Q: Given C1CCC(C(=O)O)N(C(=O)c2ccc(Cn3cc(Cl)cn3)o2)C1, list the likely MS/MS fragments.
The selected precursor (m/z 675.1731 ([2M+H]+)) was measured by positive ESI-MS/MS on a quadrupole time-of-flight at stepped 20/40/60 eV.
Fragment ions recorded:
m/z (Th)|INTENSITY %|ion
84.083|13|C5H10N+
190.087|13|C11H12NO2+
192.103|28|C11H14NO2+
236.091|100|C12H14NO4+
